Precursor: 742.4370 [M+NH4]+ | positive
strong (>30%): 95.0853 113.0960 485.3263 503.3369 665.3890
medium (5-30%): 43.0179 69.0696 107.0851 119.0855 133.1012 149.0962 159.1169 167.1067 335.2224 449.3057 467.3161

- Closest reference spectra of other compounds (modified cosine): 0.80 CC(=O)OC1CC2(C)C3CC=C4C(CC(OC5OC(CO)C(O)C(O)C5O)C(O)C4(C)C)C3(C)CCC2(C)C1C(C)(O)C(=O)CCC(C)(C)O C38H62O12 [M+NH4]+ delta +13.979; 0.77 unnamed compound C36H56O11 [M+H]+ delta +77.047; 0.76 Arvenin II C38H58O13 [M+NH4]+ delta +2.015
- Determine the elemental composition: C38H60O13
- Formula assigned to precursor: C38H64NO13+
- Major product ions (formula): 503.3369 C30H47O6+, 485.3263 C30H45O5+, 113.0960 C7H13O+
- Please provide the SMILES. CC(=O)OC(C)(C)CCC(=O)C(C)(O)C1C(O)CC2(C)C3CC=C4C(CC(O)C(OC5OC(CO)C(O)C(O)C5O)C4(C)C)C3(C)C(=O)CC12C
- Instrument: Orbitrap ID-X, MSn scans merged into one pseudo-MS2
- Energy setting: NCE 15/20/40/60 merged
